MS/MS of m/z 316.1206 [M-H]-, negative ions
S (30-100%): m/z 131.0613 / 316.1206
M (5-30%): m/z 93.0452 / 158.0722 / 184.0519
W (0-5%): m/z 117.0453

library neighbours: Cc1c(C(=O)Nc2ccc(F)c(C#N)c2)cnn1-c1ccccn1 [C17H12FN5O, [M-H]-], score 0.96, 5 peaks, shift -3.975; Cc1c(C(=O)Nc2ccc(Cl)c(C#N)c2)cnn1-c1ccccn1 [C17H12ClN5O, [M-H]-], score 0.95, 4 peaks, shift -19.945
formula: C18H15N5O
groups: amide, nitrile, benzene ring, pyridine, pyrazole
smiles: Cc1c(C(=O)Nc2cccc(C#N)c2C)cnn1-c1ccccn1
instrument: Bruker timsTOF Pro 2
collision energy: stepped 20/40/60 eV
ccs: 179.4
